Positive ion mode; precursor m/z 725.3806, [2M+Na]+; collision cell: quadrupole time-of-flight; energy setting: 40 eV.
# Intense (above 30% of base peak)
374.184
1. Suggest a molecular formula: C21H25N3O2
